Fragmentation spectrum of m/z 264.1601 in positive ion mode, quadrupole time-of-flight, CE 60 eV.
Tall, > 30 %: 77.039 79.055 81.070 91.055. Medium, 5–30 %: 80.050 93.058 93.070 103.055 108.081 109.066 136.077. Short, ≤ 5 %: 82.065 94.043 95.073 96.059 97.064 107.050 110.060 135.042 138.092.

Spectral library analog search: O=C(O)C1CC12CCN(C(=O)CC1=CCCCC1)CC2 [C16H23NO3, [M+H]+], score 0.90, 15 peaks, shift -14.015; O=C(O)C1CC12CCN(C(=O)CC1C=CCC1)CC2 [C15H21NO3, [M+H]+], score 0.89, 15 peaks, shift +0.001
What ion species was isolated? [M+H]+
Which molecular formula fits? C15H21NO3
Top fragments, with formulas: 136.077 C8H10NO+; 93.070 C7H9+; 93.058 C6H7N+; 91.055 C7H7+; 81.070 C6H9+; 80.050 C5H6N+; 79.055 C6H7+; 77.039 C6H5+
Structure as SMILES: O=C(O)C1CC12CCN(C(=O)C1CC=CCC1)CC2
